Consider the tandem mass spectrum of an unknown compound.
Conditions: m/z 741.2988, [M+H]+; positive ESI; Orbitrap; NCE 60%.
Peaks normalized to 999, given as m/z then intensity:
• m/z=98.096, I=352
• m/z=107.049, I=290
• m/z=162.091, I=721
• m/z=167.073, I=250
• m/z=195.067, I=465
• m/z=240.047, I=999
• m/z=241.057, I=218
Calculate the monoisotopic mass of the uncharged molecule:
740.2914
Main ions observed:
162.091 C10H12NO+; 107.049 C7H7O+; 98.096 C6H12N+
To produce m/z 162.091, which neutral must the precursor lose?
C27H37N3O7S2
Composition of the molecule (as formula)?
C37H48N4O8S2
Rings/DBs:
16
What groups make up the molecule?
carboxylic acid, amide, phenol, aniline nitrogen, sulfonamide, thioether, benzene ring
What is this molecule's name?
Odevixibat
Translate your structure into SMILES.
CCCCC1(CCCC)CN(c2ccccc2)c2cc(SC)c(OCC(=O)NC(C(=O)NC(CC)C(=O)O)c3ccc(O)cc3)cc2S(=O)(=O)N1
